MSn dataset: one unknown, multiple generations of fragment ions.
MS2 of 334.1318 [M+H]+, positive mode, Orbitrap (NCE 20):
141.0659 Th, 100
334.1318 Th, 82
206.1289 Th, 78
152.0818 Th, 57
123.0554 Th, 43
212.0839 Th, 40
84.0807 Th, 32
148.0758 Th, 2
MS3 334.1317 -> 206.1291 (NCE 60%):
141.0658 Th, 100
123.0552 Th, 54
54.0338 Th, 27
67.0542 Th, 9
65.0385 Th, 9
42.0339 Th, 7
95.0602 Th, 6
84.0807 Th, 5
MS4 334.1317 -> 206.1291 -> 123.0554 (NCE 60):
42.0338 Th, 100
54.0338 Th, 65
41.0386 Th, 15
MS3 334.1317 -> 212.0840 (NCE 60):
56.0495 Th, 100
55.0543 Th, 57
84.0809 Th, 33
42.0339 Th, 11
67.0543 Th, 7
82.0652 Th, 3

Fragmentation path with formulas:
C17H21ClN3O2+ -(C6H5ClO)-> C11H16N3O+ -(C5H9N)-> C6H7N2O+
C17H21ClN3O2+ -(C6H6N2O)-> C11H15ClNO+
Provide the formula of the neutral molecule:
C17H20ClN3O2
Candidate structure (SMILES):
Cc1[nH]nc(C(=O)N2CCC(Oc3ccccc3Cl)CC2)c1C
